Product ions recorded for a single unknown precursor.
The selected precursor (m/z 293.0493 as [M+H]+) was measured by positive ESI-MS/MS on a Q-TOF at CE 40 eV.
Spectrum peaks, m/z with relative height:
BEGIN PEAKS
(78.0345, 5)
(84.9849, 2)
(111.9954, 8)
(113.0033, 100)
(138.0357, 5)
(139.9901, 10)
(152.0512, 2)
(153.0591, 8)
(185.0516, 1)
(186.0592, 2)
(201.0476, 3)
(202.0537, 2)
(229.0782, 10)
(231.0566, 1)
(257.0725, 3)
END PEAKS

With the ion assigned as [M+H]+, the free molecule has mass 293.0493 - 1.0073 = 292.0420.
Mass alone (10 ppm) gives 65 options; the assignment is C14H10ClFN2O2, error +1.8 ppm, RDBE 10.
Peak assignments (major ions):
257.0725 C14H10FN2O2+, loss of hydrogen chloride (ClH)
229.0782 C13H10FN2O+, loss of CHClO
139.9901 C6H3ClNO+, loss of C8H8FNO
138.0357 C7H5FNO+, loss of C7H6ClNO
Cleavage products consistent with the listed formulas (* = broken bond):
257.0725 *c1cnccc1C(=O)N1CCOc2ccc(F)cc21
139.9901 *C(=O)c1ccncc1Cl
Match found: C14H10ClFN2O2 / O=C(c1ccncc1Cl)N1CCOc2ccc(F)cc21
